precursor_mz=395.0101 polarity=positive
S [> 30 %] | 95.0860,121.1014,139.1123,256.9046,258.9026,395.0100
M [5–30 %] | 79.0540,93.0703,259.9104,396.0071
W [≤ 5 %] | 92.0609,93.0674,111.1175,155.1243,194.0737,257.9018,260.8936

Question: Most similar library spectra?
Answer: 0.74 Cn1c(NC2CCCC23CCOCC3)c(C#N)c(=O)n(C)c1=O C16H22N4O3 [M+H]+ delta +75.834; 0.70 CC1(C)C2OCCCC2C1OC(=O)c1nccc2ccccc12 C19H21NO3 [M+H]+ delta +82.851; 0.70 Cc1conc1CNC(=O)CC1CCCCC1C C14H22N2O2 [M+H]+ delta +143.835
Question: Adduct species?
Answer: [M+H]+
Question: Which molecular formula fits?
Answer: C13H19BrN2O3S2
Question: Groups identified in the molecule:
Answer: sulfonamide, thiazole, aryl bromide
Question: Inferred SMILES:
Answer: Cc1nc(S(=O)(=O)NC2CCCC23CCOCC3)sc1Br
Question: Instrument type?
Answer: Bruker timsTOF Pro 2
Question: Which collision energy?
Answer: 20 eV
Question: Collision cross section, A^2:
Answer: 172.6
